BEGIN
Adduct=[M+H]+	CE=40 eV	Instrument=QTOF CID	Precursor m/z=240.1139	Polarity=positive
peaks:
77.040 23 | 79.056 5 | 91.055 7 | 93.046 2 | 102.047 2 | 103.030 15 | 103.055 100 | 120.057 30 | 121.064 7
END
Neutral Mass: 239.1059
Precursor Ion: C14H14N3O+
Fragments: 121.064 C8H9O+; 120.057 C6H6N3+; 103.055 C8H7+; 103.030 C6H3N2+; 91.055 C7H7+; 79.056 C6H7+; 77.040 C6H5+
Formula: C14H13N3O
Groups: alcohol, aniline nitrogen, nitrile, benzene ring, pyridine
Smiles: c1ccccc1C(CO)Nc1ccc(C#N)cn1
